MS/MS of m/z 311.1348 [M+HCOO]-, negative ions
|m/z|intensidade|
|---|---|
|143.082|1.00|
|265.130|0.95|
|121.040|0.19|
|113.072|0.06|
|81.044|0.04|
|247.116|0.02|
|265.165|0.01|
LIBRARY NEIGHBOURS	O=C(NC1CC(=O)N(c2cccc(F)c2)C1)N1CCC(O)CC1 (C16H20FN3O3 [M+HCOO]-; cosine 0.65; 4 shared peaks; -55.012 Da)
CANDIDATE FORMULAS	C12H26O2S2 (-3.1 ppm), C12H18N4O3 (-4.9 ppm), C8H14N10O (+5.2 ppm), C8H22N6S2 (+7.0 ppm), C15H22O2S (+9.6 ppm); 13 CHNOPSFCl formulas within 10 ppm
FORMULA	C12H18N4O3
GROUPS	amide; morpholine; pyrazole
SMILES	N1(C(=O)Cc2cnn(C)c2)CCOC(C)C1C(N)=O
NAME	(2R,3S)-2-methyl-4-[2-(1-methyl-1H-pyrazol-4-yl)acetyl]morpholine-3-carboxamide
INSTRUMENT	Bruker timsTOF Pro 2
COLLISION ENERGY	stepped 20/40/60 eV
CCS	175.5
